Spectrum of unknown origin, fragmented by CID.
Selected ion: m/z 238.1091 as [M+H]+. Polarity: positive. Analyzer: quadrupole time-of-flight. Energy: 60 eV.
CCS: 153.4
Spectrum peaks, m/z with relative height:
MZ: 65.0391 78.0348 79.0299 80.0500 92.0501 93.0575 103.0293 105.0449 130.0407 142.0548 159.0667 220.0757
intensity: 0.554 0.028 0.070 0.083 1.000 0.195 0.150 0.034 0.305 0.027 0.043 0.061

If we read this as [M+H]+, the neutral should be 238.1091 - 1.0073 = 237.1018 Da.
With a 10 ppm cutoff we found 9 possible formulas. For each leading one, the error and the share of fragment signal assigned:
C13H11N5 +1.6 ppm, 100%
C10H12FN5O -3.2 ppm, 100%
C12H16ClN3 -6.1 ppm, 86%
C12H15NO4 +7.2 ppm, 89%
C7H13F2N5O2 -8.0 ppm, 38%
Result: C13H11N5 (+1.6 ppm, RDBE 11). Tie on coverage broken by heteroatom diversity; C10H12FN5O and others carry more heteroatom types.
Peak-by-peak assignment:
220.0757 C13H8N4+, loss of H4N
130.0407 C7H4N3+, loss of C6H8N2
93.0575 C6H7N+, loss of C7H5N4
92.0501 C6H6N+, loss of C7H6N4
80.0500 C5H6N+, loss of C8H6N4
Everything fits c1cncc(CNc2ccc3nccnc3n2)c1, a C13H11N5 molecule.
